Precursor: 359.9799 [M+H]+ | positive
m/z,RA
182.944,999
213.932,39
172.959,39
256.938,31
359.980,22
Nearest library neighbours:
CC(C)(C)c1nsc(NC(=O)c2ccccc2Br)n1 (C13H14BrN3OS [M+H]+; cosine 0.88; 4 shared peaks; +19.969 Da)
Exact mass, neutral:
358.9728
Molecular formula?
C15H10BrN3OS
Enter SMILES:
O=C(Nc1nc(-c2ccccc2)ns1)c1cccc(Br)c1
Which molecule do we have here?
3-bromo-N-(3-phenyl-1,2,4-thiadiazol-5-yl)benzamide
Instrument:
Orbitrap ID-X
Collision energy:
NCE 45%
